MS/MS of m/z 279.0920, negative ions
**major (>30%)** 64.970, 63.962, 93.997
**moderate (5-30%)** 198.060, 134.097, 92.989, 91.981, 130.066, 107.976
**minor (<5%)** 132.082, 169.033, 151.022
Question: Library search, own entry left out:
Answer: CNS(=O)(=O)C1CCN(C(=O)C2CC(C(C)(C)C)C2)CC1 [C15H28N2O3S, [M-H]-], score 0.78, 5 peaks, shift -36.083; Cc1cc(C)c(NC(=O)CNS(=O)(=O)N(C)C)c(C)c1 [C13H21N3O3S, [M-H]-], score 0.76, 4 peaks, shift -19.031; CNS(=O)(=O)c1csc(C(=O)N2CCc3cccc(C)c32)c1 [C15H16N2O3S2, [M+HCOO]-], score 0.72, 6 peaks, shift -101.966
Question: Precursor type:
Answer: [M-H]-
Question: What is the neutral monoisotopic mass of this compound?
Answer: 280.0994
Question: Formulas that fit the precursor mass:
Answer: C12H16N4O2S (-0.4 ppm), C13H22Cl2O2 (-1.5 ppm), C20H12N2 (-2.8 ppm); 14 CHNOPSFCl formulas within 5 ppm
Question: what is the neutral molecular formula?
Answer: C12H16N4O2S
Question: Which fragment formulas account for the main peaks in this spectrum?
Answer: 198.060 C9H12NO2S-; 93.997 CH4NO2S-; 92.989 CH3NO2S-; 64.970 HO2S-; 63.962 O2S-
Question: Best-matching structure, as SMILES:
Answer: c1n[nH]c(CN(C)S(=O)(=O)c2ccc(C)cc2C)n1
Question: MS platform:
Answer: Orbitrap ID-X
Question: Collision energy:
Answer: NCE 60%
